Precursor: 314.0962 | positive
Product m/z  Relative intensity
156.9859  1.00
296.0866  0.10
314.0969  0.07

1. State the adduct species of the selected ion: [M+H]+
2. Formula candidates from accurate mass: C16H15N3O2S (+1.4 ppm), C15H17ClFNO3 (+2.6 ppm), C14H17FNO4P (+3.2 ppm), C15H20ClNO2S (-4.5 ppm); 51 CHNOPSFCl formulas within 10 ppm
3. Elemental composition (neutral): C15H17ClFNO3
4. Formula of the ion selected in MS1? C15H18ClFNO3+
5. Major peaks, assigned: 296.0866 C15H16ClFNO2+; 156.9859 C7H3ClFO+
6. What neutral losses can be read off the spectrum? H2O (water) to 296.0866
7. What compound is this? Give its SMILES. O=C(O)CCC1CCCCN1C(=O)c1ccc(Cl)cc1F
8. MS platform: Bruker timsTOF Pro 2
9. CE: 20 eV
10. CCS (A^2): 165.6
